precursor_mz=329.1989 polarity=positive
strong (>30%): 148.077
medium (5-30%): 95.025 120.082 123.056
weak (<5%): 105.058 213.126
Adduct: [M+H]+. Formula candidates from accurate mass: C18H24N4O2 (+5.2 ppm), C13H22F2N8 (-5.9 ppm), C18H32OS2 (+6.6 ppm), C15H25F5N2 (-6.6 ppm); 28 CHNOPSFCl formulas within 10 ppm. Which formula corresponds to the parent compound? C18H24N4O2. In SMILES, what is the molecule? CCn1cc(C2CN(C(=O)c3ccc(N(C)C)cc3)CCO2)cn1. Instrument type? Bruker timsTOF Pro 2. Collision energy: 40 eV. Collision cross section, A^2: 185.3.
